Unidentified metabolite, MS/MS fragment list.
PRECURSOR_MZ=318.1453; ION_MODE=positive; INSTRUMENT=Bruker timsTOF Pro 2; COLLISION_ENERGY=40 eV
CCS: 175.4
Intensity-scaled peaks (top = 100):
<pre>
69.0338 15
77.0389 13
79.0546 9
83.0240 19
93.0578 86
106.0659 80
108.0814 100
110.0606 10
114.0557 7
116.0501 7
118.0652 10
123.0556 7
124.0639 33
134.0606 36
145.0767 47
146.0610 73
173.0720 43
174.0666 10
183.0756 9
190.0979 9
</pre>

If [M+H]+ is correct, the neutral compound is 318.1453 - 1.0073 = 317.1380 Da.
Within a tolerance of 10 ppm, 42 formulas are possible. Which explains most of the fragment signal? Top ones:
C16H19N3O4 +1.5 ppm, 99%
C9H16FN9O3 +6.3 ppm, 98%
C14H16FN7O -6.3 ppm, 97%
Top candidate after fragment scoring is C16H19N3O4 at +1.5 ppm with RDBE 9.
Formulas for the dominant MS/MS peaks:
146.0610 C9H8NO+, loss of C7H12N2O3
134.0606 C8H8NO+, loss of C8H12N2O3
124.0639 C6H8N2O+, loss of C10H12NO3
108.0814 C7H10N+, loss of C9H10N2O4
106.0659 C7H8N+, loss of C9H12N2O4
93.0578 C6H7N+, loss of C10H13N2O4
83.0240 C3H3N2O+, loss of C13H17NO3
Record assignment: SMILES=COC(=O)CC(C)c1nc(CC(=O)N(C)c2ccccc2)no1; formula=C16H19N3O4
